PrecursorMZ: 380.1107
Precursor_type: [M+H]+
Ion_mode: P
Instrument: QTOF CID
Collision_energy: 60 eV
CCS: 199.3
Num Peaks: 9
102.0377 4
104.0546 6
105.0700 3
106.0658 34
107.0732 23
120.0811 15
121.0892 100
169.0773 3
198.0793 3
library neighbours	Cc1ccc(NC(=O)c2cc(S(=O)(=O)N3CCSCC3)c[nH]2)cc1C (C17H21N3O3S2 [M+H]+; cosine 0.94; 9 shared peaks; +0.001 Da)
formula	C17H21N3O3S2
precursor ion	C17H22N3O3S2+
smiles	Cc1ccc(C)c(NC(=O)c2cc(S(=O)(=O)N3CCSCC3)c[nH]2)c1
